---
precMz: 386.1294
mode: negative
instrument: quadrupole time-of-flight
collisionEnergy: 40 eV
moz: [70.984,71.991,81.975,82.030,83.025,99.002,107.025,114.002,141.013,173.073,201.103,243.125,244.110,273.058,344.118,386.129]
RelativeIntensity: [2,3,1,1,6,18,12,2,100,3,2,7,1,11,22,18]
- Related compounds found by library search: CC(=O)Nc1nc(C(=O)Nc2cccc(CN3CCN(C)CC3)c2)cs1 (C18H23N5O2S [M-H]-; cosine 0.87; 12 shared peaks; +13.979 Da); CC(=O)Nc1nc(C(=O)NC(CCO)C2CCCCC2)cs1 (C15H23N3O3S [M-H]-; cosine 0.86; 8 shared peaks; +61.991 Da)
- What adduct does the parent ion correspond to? [M-H]-
- Mass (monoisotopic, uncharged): 387.1365
- Possible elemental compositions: C18H21N5O3S (+0.4 ppm), C9H21F4N5O7 (-2.7 ppm), C16H28Cl2FNO4 (-3.3 ppm), C10H22FN7O6S (+7.9 ppm); 112 CHNOPSFCl formulas within 10 ppm
- Proposed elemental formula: C18H21N5O3S
- Which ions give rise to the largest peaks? 344.118 C16H18N5O2S-; 141.013 C5H5N2OS-; 99.002 C3H3N2S-
- Translate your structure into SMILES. CC(=O)Nc1nc(C(=O)Nc2cccc(CN3CCCC3C(N)=O)c2)cs1
